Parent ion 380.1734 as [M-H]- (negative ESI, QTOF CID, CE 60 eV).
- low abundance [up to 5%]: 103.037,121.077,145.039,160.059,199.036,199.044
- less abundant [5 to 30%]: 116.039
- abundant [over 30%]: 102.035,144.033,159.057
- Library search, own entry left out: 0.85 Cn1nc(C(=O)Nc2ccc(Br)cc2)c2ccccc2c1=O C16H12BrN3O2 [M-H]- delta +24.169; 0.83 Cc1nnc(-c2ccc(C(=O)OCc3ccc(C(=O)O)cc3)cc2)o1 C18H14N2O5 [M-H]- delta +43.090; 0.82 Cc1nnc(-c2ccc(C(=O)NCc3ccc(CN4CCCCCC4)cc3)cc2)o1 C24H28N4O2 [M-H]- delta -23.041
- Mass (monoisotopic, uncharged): 381.1801
- Possible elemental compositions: C20H23N5O3 (+1.5 ppm), C12H24F5N5O3 (+2.0 ppm), C17H27ClF3N3O (+3.2 ppm), C19H28ClN3O3 (-3.3 ppm), C17H27N5O3S (-7.3 ppm); 60 CHNOPSFCl formulas within 10 ppm
- Anyone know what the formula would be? C20H23N5O3
- Annotate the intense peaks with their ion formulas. 159.057 C9H7N2O-; 116.039 C7H4N2-; 102.035 C7H4N-
- Neutral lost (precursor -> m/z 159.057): C11H15N3O2
- Deduced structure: CC1Cc2c(nn(C)c2C(=O)NCc2nc3ccccc3c(=O)n2C)C(C)O1
